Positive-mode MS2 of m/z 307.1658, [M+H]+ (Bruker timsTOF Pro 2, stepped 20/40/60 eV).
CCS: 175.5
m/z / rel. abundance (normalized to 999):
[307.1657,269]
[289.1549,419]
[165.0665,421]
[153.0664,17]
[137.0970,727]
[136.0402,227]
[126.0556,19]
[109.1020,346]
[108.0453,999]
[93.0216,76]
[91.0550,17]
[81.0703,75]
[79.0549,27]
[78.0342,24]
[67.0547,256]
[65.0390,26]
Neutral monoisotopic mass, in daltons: 306.1580
Provide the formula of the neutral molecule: C16H22N2O4
Rings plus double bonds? 7
Which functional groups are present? carboxylic acid; amide; methoxy; pyridine
Proposed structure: COc1ccnc(C(=O)NCC(C(=O)O)C2CCCCC2)c1
